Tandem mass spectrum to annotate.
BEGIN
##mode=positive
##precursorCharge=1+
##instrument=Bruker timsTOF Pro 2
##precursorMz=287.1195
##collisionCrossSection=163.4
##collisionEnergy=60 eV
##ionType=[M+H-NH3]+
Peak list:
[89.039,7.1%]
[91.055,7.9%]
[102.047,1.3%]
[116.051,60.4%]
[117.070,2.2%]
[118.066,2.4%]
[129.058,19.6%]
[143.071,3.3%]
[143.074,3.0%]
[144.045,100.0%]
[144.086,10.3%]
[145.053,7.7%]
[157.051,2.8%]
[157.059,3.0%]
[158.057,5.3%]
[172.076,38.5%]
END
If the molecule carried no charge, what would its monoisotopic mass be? 303.1383
Elemental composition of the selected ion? C16H16FN2O2+
Give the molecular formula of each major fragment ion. 172.076 C11H10NO+, 144.045 C9H6NO+, 116.051 C5H7FNO+
m/z 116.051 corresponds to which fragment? C5H7FNO+
The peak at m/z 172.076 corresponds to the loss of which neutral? C5H6FNO
Determine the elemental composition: C16H18FN3O2
RDBE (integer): 9
Please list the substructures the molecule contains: amide, benzene ring, indole, pyrrolidine
Tentative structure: c12ccccc1n(CC)cc2C(=O)N1CC(F)CC1C(N)=O
